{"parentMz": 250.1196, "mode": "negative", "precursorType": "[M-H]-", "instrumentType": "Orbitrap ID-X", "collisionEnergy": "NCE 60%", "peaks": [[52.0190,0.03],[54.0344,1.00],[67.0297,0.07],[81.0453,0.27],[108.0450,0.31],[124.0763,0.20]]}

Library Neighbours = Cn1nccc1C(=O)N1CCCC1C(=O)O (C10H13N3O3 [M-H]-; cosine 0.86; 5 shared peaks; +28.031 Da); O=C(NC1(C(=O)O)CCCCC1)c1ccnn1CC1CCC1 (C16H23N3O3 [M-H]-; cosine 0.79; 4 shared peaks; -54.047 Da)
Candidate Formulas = C10H19F2N3S (+0.4 ppm), C12H17N3O3 (-0.5 ppm), C7H18ClN7O (+2.9 ppm)
Formula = C12H17N3O3
Fragments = 124.0763 C7H10NO-, 108.0450 C6H6NO-, 81.0453 C4H5N2-, 67.0297 C3H3N2-, 54.0344 C3H4N-
Smiles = CC1CCN(C(=O)c2c(C(=O)O)cnn2C)CC1
